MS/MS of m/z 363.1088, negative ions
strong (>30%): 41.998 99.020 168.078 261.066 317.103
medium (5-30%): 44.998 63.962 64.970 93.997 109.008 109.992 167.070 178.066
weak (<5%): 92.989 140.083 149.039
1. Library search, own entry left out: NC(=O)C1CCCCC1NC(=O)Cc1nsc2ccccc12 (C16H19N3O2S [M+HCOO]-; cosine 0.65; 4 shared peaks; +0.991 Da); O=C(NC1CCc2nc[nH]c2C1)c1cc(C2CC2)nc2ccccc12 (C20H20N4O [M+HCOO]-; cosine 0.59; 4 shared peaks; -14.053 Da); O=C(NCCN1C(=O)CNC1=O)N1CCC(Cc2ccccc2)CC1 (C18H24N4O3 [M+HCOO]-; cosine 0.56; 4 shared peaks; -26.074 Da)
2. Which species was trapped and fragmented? [M+HCOO]-
3. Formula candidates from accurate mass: C10H18N6O4S (-1.3 ppm), C15H18ClF3N2 (-1.5 ppm), C11H11FN10O (+1.5 ppm); 31 CHNOPSFCl formulas within 5 ppm
4. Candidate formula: C10H18N6O4S
5. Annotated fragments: 317.103 C10H17N6O4S-; 178.066 C5H12N3O2S-; 168.078 C7H10N3O2-; 63.962 O2S-; 41.998 CNO-
6. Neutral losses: CH2O2 (formic acid from the adduct) to 317.103
7. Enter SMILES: CNS(=O)(=O)N1CCN(C(=O)Cn2ncn(C)c2=O)CC1
8. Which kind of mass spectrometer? Orbitrap ID-X, MSn scans merged into one pseudo-MS2
9. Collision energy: stepped or merged NCE 15/20/40/60
